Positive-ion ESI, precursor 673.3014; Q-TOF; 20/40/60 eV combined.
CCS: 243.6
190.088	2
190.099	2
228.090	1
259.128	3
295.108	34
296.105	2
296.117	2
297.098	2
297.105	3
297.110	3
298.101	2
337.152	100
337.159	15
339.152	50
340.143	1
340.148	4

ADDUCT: [2M+H]+
NEUTRAL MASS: 336.1465
FORMULA: C15H21ClN6O
FRAGMENTS: 295.108 C12H16ClN6O+
SMILES: CC(C)n1cnnc1C1CCN(c2cnn(C)c(=O)c2Cl)CC1
